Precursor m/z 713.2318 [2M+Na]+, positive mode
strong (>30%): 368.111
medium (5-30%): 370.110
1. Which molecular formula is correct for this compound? C16H21F2NO3S
2. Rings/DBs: 6
3. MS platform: Bruker timsTOF Pro 2
4. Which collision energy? 20 eV
5. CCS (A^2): 249.8
